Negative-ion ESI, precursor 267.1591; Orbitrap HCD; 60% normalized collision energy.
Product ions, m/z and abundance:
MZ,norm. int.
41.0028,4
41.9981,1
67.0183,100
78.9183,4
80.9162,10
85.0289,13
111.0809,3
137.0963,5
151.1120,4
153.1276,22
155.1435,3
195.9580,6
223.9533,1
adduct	[M-H]-
formula	C15H24O4
groups	carboxylic acid; ester
smiles	CC1CCC(C(C)C)C(OC(=O)C2CC2C(=O)O)C1
